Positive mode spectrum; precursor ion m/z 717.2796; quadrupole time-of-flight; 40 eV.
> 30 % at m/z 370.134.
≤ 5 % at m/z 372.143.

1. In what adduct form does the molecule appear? [2M+Na]+
2. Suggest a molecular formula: C18H19F2N3O2
